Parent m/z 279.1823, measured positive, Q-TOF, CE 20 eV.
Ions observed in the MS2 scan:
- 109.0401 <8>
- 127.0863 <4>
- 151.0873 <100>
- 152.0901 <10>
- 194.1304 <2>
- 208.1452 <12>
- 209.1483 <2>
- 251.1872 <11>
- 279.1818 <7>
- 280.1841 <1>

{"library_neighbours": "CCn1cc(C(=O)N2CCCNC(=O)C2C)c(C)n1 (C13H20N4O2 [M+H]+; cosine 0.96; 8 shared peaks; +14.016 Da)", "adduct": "[M+H]+", "formula": "C14H22N4O2", "fragments": "251.1872 C13H23N4O+; 208.1452 C11H18N3O+; 151.0873 C8H11N2O+", "groups": "amide, lactam, pyrazole", "smiles": "Cc1c(C(=O)N2CCCNC(=O)C2C)cnn1C(C)C"}
